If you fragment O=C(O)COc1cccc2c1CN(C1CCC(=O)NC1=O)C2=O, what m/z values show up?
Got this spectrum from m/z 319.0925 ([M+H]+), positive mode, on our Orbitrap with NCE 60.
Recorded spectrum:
246.0763 35 C13H12NO4+
208.0607 86 C10H10NO4+
188.0709 17 C11H10NO2+
187.0629 54 C11H9NO2+
162.0551 9 C9H8NO2+
159.0679 32 C10H9NO+
150.0550 36 C8H8NO2+
149.0472 81 C8H7NO2+
132.0446 8 C8H6NO+
131.0730 11 C9H9N+
121.0523 100 C7H7NO+
107.0492 14 C7H7O+
93.0573 14
84.0444 34 C4H6NO+
